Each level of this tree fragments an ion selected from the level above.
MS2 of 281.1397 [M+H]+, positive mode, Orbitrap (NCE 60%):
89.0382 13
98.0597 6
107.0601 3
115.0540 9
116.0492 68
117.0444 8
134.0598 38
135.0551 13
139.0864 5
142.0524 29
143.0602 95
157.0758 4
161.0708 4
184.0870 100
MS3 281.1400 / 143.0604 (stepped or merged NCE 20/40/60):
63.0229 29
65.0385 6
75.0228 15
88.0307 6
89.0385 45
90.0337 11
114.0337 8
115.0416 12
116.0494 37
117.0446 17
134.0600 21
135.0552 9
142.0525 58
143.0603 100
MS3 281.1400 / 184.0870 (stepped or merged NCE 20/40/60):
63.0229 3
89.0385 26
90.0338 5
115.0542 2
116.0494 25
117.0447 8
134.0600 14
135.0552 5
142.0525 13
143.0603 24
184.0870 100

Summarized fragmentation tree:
C16H17N4O+, minus C7H10N2O gives C9H7N2+
formula	C16H16N4O
smiles	CCc1cc(Oc2ccc(-n3cccn3)cc2)nc(C)n1
name	4-ethyl-2-methyl-6-[4-(1H-pyrazol-1-yl)phenoxy]pyrimidine
